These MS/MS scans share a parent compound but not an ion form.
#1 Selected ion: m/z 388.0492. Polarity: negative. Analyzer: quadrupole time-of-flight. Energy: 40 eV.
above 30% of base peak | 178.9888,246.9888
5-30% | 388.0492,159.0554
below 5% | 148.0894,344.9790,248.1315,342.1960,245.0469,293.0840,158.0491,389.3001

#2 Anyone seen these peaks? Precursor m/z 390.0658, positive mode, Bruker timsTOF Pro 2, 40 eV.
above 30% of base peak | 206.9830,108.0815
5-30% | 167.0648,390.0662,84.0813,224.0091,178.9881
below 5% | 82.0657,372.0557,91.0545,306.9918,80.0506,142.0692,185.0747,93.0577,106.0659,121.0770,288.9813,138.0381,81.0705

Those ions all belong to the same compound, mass 389.0565 from 388.0492 as [M-H]-; 389.0585 from 390.0658 as [M+H]+.
Formula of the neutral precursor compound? C16H15ClF3N3OS. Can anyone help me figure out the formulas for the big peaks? from the [M-H]- precursor, 178.9888 C7H3ClF3-. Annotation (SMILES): O=C(Nc1ncc(C2CCNCC2)s1)c1cc(C(F)(F)F)ccc1Cl. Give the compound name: 2-chloro-N-[5-(piperidin-4-yl)-1,3-thiazol-2-yl]-5-(trifluoromethyl)benzamide.
